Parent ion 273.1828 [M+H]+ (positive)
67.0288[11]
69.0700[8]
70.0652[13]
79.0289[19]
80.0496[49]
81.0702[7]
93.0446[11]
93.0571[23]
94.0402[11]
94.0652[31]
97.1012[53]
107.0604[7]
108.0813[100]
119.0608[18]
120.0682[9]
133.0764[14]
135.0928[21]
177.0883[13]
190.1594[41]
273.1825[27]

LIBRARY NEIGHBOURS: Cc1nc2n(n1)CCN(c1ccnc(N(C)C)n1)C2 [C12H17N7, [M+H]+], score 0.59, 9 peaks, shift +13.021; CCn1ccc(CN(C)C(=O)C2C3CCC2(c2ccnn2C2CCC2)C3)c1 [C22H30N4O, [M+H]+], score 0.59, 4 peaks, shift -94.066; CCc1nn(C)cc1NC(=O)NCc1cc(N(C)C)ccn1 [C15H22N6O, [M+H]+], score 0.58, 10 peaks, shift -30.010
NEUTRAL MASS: 272.1749
CANDIDATE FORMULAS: C11H21FN6O (-2.1 ppm), C14H20N6 (+2.1 ppm), C13H24F4O (-3.0 ppm), C8H22F2N6O2 (-6.3 ppm), C13H24N2O4 (+7.0 ppm); 8 CHNOPSFCl formulas within 10 ppm
FORMULA: C14H20N6
FRAGMENTS: 108.0813 C7H10N+, 97.1012 C7H13+, 94.0652 C6H8N+, 93.0571 C6H7N+, 80.0496 C5H6N+
SMILES: n1c(N(CC2CCCCC2)C2CC2)ccc2nnnn12
INSTRUMENT: Bruker timsTOF Pro 2
COLLISION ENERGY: 40 eV
CCS: 168.6
